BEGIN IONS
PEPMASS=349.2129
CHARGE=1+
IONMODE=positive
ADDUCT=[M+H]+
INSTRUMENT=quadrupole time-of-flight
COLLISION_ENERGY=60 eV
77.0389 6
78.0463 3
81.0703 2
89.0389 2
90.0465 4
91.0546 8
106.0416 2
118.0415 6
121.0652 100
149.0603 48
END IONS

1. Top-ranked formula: C19H28N2O4
2. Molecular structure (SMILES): CC(C)(NCc1ccc(C(=O)OC)cc1)C(=O)NC1CCC(O)CC1
